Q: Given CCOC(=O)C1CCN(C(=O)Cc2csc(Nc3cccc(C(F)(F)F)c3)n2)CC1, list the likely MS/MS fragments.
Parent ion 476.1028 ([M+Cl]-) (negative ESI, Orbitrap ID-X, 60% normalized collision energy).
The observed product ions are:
128.071;23, 185.032;100, 283.015;13
440.126;3
